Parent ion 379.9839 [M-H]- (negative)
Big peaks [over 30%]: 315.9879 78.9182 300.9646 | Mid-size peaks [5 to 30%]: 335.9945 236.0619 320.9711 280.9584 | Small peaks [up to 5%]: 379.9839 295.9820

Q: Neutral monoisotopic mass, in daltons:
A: 380.9924
Q: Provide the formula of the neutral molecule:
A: C15H10BrF2N3O2
Q: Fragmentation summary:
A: 335.9945 C14H9BrF2N3-, 315.9879 C14H8BrFN3-, 236.0619 C14H7FN3-, 78.9182 Br-
Q: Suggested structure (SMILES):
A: Cn1cnc2c(F)c(Nc3ccc(Br)cc3F)c(C(=O)O)cc21
Q: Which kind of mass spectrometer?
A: Orbitrap ID-X
Q: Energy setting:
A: NCE 30%
